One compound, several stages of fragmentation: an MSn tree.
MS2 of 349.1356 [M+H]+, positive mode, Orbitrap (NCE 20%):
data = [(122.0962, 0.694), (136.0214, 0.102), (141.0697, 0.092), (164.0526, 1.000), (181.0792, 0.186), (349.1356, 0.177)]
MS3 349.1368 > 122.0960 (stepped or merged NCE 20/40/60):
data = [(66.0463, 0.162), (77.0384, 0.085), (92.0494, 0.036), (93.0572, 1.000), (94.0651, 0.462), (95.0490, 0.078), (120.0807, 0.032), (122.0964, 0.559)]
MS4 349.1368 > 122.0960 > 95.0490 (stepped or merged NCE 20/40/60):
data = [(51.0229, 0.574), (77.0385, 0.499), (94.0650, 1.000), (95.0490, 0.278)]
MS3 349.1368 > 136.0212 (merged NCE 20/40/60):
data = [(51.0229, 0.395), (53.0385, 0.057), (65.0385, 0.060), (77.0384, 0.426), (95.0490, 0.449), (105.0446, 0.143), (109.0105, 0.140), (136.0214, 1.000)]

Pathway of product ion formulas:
C21H21N2OS+ -(C13H9NOS)-> C8H12N+
C21H21N2OS+ -(C14H15NO)-> C7H6NS+
Top-ranked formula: C21H20N2OS. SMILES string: CCN(C(=S)NC(=O)Cc1cccc2ccccc12)c1ccccc1.
